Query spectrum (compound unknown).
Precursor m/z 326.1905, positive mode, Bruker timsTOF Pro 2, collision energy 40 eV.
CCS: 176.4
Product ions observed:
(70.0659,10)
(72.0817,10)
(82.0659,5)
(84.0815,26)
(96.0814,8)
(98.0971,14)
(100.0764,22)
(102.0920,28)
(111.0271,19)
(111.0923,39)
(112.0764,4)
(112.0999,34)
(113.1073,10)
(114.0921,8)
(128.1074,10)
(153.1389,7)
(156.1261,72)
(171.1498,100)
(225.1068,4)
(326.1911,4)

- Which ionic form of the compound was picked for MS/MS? [M+H]+
- Neutral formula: C16H27N3O2S
- Structure, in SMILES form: CC(O)CN1CCN(CC(=O)NCCc2ccsc2)CC1C
